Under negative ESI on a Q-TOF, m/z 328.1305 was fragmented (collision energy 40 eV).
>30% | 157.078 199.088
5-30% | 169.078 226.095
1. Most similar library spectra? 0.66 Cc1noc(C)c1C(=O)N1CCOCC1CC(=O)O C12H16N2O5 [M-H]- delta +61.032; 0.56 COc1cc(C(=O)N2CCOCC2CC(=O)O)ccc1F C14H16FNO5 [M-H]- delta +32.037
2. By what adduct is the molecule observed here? [M-H]-
3. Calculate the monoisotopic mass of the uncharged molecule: 329.1376
4. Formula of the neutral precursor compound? C17H19N3O4
5. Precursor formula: C17H18N3O4-
6. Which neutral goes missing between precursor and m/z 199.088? C5H7NO3
7. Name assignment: 2-{4-[4-(4-methyl-1H-pyrazol-1-yl)benzoyl]morpholin-3-yl}acetic acid
8. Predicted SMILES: n1(-c2ccc(C(=O)N3CCOCC3CC(=O)O)cc2)cc(C)cn1
